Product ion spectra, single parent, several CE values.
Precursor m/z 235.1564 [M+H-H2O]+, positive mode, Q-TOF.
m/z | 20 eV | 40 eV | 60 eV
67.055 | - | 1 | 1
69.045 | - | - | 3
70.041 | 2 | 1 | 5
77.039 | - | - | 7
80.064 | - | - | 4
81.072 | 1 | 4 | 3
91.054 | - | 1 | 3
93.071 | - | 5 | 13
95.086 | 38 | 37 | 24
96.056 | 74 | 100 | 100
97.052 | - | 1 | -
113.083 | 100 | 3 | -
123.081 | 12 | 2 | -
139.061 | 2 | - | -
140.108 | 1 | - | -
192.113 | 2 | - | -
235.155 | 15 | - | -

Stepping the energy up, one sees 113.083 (C4H9N4+) lose its lead to 96.056 (C4H6N3+).
Peak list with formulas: 123.081 C8H11O+; 113.083 C4H9N4+; 96.056 C4H6N3+; 95.086 C7H11+; 93.071 C7H9+
Determine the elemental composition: C12H20N4O2
SMILES: CC(NC(=O)CC1(O)CCCCC1)c1nc[nH]n1
